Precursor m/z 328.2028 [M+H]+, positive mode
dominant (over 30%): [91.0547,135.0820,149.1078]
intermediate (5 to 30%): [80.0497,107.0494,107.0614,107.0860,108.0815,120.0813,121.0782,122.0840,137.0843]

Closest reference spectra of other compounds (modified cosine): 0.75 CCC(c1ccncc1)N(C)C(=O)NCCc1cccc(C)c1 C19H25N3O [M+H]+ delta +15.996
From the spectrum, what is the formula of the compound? C19H25N3O2
Major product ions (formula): 149.1078 C9H13N2+; 135.0820 C9H11O+; 91.0547 C7H7+
Deduced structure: CCOc1ccccc1CNC(=O)N(C)C(CC)c1ccncc1
MS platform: Bruker timsTOF Pro 2
CE: 40 eV
Collision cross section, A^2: 180.9
